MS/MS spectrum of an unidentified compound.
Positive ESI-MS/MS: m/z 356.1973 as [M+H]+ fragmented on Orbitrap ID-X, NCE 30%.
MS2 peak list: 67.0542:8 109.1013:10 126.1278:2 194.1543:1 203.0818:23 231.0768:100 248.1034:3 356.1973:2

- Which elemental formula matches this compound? C20H25N3O3
- What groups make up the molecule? amide; benzene ring; pyrimidine
- Molecular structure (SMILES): O=C(CCCn1c(=O)[nH]c2ccccc2c1=O)NCCC1=CCCCC1
